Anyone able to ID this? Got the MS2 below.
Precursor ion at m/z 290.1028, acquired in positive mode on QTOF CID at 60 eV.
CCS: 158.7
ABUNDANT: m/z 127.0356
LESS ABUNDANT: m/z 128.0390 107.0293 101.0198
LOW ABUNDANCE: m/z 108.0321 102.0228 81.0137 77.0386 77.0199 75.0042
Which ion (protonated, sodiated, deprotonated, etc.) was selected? [M+H]+. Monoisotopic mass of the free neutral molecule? 289.0948. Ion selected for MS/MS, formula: C13H18F2NO2S+. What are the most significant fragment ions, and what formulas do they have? 127.0356 C7H5F2+, 107.0293 C7H4F+, 77.0386 C6H5+. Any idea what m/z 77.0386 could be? C6H5+. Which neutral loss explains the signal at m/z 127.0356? C6H13NO2S. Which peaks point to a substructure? 77.0386 = phenyl. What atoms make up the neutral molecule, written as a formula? C13H17F2NO2S. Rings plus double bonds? 5. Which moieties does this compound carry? tertiary amine; benzene ring; aryl fluoride. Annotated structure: CCN(Cc1cccc(F)c1F)C1CCS(=O)(=O)C1.
